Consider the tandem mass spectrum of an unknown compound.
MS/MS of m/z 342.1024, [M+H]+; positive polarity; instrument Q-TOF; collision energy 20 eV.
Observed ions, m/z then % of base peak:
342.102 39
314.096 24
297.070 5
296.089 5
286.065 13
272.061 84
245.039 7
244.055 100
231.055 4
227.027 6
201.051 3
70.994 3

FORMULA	C16H15N5O2S
GROUPS	amide, alcohol, benzene ring, thiazole
NAME	rac-3-(4-{1-[(1R,2R)-2-hydroxycyclobutyl]-1H-1,2,3-triazol-4-yl}-1,3-thiazol-2-yl)benzamide
SMILES	NC(=O)c1cccc(-c2nc(-c3cn(C4CCC4O)nn3)cs2)c1
